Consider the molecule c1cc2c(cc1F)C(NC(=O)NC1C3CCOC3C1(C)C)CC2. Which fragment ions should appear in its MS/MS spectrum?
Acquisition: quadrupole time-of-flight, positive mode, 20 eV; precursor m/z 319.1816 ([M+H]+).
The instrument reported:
high [>30%] | 125.0967 135.0612 142.1234 185.1292 319.1826
